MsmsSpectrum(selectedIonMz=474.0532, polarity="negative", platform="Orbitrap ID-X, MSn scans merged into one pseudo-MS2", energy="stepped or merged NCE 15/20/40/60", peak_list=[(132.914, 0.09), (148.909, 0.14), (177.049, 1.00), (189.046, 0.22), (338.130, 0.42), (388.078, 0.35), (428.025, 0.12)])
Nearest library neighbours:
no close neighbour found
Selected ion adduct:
[M+Cl]-
Neutral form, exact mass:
439.0836
Formula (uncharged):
C19H19F2N3O3S2
Fragmentation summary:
388.078 C18H18N3O3S2-, 177.049 C9H9N2S-
Substructures:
amide; sulfone; benzene ring; thiophene; pyrazole
Assigned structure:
Cc1nn(CCNC(=O)c2ccccc2S(=O)(=O)C(F)F)c(C)c1-c1ccsc1
Molecule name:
2-difluoromethanesulfonyl-N-{2-[3,5-dimethyl-4-(thiophen-3-yl)-1H-pyrazol-1-yl]ethyl}benzamide
